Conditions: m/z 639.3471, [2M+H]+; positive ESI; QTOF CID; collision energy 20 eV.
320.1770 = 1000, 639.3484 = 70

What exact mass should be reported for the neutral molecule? 319.1696. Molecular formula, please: C17H22FN3O2. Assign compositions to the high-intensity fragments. 320.1770 C17H23FN3O2+.
